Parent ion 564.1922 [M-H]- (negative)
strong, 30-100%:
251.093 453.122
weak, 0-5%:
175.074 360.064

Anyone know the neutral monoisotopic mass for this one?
565.1993
MolecularFormula:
C31H28ClN7O2
Structure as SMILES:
c1cc(C(=O)Nc2cccc(Nc3ncc(Cl)c(-c4c[nH]c5ccccc45)n3)c2)ccc1NC(=O)C=CCN(C)C
Give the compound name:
THZ1
Instrument:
Orbitrap ID-X
CE:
NCE 45
